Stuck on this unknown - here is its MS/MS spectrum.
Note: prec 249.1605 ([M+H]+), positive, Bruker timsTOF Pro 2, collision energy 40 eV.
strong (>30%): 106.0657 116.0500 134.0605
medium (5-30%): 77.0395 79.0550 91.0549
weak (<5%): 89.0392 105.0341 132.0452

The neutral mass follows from [M+H]+ as 249.1605 - 1.0073 = 248.1532 Da.
Accurate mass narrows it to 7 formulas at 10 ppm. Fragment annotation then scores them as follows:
C7H20N8S +0.2 ppm, 4%
C14H20N2O2 +3.0 ppm, 94%
C7H17FN8O +9.2 ppm, 67%
Highest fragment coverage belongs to C14H20N2O2, which deviates by +3.0 ppm and has RDBE 6.
Fragment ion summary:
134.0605 C8H8NO+, loss of C6H13NO
132.0452 C8H6NO+, loss of C6H15NO
116.0500 C8H6N+, loss of C6H15NO2
106.0657 C7H8N+, loss of C7H13NO2
91.0549 C7H7+, loss of C7H14N2O2
79.0550 C6H7+, loss of C8H14N2O2
77.0395 C6H5+, loss of C8H16N2O2; phenyl
Here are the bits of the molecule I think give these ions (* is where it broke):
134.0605 *C(=O)c1ccccc1NC
132.0452 *C(=O)c1ccccc1NC
106.0657 *c1ccccc1NC
79.0550 *c1ccccc1*
Answer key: 2-(methylamino)-N-[(oxan-3-yl)methyl]benzamide (C14H20N2O2); SMILES CNc1ccccc1C(=O)NCC1CCCOC1
